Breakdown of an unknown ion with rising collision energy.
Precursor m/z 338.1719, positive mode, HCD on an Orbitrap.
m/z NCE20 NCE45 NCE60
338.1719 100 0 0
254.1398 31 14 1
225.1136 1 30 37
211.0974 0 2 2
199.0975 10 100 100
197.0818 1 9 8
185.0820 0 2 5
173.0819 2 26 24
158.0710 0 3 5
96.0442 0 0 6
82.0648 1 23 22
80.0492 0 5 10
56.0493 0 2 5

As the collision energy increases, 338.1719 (C17H20N7O+) gives way to 199.0975 (C11H11N4+) as the dominant ion.
Adduct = [M+H]+
Fragments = 254.1398 C14H16N5+; 225.1136 C13H13N4+; 199.0975 C11H11N4+; 173.0819 C9H9N4+; 82.0648 C5H8N+; 80.0492 C5H6N+
Formula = C17H19N7O
Smiles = c1cccc(-c2ccc(N3CCN(Cc4nc(C)no4)CC3)nn2)n1
